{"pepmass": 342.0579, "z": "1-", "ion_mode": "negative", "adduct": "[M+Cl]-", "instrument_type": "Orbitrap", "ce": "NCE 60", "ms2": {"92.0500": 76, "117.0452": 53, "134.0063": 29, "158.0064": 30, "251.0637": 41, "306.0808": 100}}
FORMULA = C16H13N5S
NEUTRAL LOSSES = ClH (hydrogen chloride) to 306.0808
SMILES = Nc1[nH]nc(Nc2ccccc2)c1-c1nc2ccccc2s1
